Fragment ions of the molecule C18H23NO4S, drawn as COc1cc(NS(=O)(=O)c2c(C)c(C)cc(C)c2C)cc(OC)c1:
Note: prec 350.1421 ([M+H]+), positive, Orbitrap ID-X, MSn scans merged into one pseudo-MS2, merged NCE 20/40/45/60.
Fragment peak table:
133.101 [1000]
350.141 [823]
125.059 [406]
153.078 [270]
124.076 [248]
105.070 [245]
68.997 [231]
91.054 [198]
152.070 [162]
126.067 [147]
286.180 [142]
117.070 [111]
52.031 [103]
77.038 [101]
93.057 [91]
151.112 [87]
195.065 [81]
115.054 [79]
79.054 [71]
80.049 [69]
